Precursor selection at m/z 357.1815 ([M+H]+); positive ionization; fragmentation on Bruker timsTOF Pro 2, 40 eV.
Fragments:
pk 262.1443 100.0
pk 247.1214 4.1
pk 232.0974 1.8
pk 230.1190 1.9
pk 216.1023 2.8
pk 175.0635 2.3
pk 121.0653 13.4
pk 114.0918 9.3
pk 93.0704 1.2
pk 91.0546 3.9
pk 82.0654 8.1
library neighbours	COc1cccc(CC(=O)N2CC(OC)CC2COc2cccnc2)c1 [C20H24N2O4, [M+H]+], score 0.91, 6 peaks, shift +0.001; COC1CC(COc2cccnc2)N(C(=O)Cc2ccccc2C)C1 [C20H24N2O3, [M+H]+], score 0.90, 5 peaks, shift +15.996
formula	C20H24N2O4
smiles	COc1ccccc1CC(=O)N1CC(OC)CC1COc1cccnc1
